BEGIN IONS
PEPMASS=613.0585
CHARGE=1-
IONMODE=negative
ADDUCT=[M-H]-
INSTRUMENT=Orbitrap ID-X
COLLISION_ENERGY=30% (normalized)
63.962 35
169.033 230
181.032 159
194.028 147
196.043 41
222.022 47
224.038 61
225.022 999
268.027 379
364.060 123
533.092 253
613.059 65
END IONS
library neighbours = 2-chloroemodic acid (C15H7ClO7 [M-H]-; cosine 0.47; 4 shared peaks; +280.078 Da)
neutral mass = 614.0681
formula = C29H24Cl2N2O7S
fragments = 533.092 C28H22ClN2O5S-, 268.027 C11H10NO5S-, 194.028 C9H8NO2S-, 181.032 C9H9O2S-, 169.033 C8H9O2S-
class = Organic acids and derivatives > Carboxylic acids and derivatives > Amino acids, peptides, and analogues
smiles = CS(=O)(=O)c1cccc(CC(NC(=O)c2c(Cl)cc3c(c2Cl)CCN(C(=O)c2ccc4ccoc4c2)C3)C(=O)O)c1
name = Lifitegrast
